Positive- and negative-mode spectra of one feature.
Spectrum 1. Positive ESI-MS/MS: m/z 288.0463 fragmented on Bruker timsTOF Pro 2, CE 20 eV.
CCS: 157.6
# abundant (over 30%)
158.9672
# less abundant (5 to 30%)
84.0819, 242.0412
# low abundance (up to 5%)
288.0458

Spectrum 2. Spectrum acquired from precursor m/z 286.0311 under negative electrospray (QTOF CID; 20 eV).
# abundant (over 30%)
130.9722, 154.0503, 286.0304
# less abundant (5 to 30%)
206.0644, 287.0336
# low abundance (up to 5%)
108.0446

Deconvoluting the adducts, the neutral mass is 287.0390 from 288.0463 as [M+H]+, 287.0384 from 286.0311 as [M-H]-.
What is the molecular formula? C12H14ClNO3S
Can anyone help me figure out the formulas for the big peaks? from the [M+H]+ precursor, 242.0412 C11H13ClNOS+, 158.9672 C6H4ClOS+, 84.0819 C5H10N+
Tentative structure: Cc1csc(C(=O)N2CCCCC2C(=O)O)c1Cl
Known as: 1-(3-chloro-4-methylthiophene-2-carbonyl)piperidine-2-carboxylic acid
